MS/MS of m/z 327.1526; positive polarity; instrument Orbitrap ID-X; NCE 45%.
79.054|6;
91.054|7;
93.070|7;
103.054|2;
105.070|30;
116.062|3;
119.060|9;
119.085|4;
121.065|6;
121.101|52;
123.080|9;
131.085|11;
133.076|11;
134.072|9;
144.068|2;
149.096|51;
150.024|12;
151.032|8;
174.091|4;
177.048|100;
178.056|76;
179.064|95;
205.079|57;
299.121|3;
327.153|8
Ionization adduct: [M+H]+. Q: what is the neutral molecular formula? C19H22N2OS. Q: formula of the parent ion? C19H23N2OS+. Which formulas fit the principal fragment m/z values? 179.064 C9H11N2S+, 178.056 C9H10N2S+, 177.048 C9H9N2S+. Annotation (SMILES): CCn1c(SCCOc2ccc(C)c(C)c2)nc2ccccc21.
